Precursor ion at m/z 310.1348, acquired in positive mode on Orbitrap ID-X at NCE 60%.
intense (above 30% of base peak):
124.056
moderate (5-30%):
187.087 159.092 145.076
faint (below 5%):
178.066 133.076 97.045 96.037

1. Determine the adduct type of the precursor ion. [M+H]+
2. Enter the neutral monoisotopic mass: 309.1277
3. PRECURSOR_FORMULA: C18H17FN3O+
4. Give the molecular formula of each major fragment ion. 187.087 C11H11N2O+, 178.066 C10H9FNO+, 159.092 C10H11N2+, 145.076 C9H9N2+, 124.056 C7H7FN+, 97.045 C6H6F+
5. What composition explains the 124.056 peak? C7H7FN+
6. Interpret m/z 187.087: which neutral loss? C7H6FN
7. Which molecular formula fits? C18H16FN3O
8. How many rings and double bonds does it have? 12
9. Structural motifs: lactam, benzene ring, imidazole, aryl fluoride
10. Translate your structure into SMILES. Cn1c(C2CC(=O)N(c3ccc(F)cc3)C2)nc2ccccc21
